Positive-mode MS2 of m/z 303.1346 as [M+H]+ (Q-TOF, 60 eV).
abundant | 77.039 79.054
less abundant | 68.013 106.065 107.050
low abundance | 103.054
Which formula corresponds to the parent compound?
C16H18N2O4
What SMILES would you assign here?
o1nc(C(C)CC)cc1C(=O)NC(C(=O)O)c1ccccc1
